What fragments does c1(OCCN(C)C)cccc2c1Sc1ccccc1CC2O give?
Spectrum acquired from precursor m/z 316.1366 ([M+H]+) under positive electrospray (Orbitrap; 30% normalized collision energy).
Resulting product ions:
MZ=316.137, i=62
MZ=298.127, i=65
MZ=271.079, i=50
MZ=253.068, i=80
MZ=225.037, i=26
MZ=72.081, i=1000
